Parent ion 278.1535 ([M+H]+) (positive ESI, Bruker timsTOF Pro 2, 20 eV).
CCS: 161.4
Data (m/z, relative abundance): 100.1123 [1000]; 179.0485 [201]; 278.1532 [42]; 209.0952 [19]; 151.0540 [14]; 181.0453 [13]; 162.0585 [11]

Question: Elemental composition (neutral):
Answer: C11H23N3O3S
Question: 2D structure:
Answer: CCCNC(=O)CNS(=O)(=O)N1CCCCC1C
